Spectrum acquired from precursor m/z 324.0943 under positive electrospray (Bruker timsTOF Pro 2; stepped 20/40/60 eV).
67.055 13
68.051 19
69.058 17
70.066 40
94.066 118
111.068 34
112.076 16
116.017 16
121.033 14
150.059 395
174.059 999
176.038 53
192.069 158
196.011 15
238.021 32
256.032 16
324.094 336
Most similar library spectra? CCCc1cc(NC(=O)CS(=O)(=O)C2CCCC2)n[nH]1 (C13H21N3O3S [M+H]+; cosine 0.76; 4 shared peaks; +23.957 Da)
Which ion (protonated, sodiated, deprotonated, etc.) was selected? [M+H]+
Monoisotopic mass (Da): 323.0861
State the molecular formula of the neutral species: C12H21NO5S2
Label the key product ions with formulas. 192.069 C7H14NO3S+, 174.059 C7H12NO2S+, 150.059 C5H12NO2S+
Predicted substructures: amide; sulfone; pyrrolidine
Output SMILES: CS(=O)(=O)C1CCN(C(=O)CS(=O)(=O)C2CCCC2)C1
